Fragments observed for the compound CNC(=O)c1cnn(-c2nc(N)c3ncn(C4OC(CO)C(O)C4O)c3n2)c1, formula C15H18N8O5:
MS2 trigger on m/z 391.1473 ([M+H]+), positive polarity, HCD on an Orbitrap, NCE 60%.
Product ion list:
57.0335, Intensität 11 C3H5O+
82.0287, Intensität 16
134.0462, Intensität 29 C5H4N5+
149.0234, Intensität 12
152.0567, Intensität 19
161.0571, Intensität 10
200.0681, Intensität 9 C8H6N7+
201.0520, Intensität 18
202.0838, Intensität 51 C8H8N7+
228.0631, Intensität 100 C9H6N7O+
242.0788, Intensität 11 C10H8N7O+
259.1052, Intensität 36 C10H11N8O+
